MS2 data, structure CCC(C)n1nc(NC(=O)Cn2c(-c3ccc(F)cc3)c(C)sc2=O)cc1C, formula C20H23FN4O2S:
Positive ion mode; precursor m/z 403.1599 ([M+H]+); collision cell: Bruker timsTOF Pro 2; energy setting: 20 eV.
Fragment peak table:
{154.1344 / 92; 194.0443 / 32; 222.0391 / 441; 224.0353 / 23; 250.0341 / 595; 252.0312 / 39; 403.1602 / 1000}
